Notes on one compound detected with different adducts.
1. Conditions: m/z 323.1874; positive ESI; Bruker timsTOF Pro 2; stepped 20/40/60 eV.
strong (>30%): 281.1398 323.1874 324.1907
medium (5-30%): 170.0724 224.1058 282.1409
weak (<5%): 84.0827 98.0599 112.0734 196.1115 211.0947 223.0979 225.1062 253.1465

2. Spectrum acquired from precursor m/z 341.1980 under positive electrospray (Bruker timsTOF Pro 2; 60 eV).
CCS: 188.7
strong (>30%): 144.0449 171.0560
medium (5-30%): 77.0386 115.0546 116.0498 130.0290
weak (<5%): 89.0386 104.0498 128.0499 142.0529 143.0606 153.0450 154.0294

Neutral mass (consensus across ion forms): 340.1907 from 323.1874 as [M+H-H2O]+, 340.1907 from 341.1980 as [M+H]+
Formula: C19H24N4O2
Fragments: from the [M+H]+ precursor, 171.0560 C10H7N2O+, 143.0606 C9H7N2+, 128.0499 C9H6N+, 77.0386 C6H5+
Smiles: CC(C)n1ncc(C(=O)NCC2CCCC(=O)N2)c1-c1ccccc1
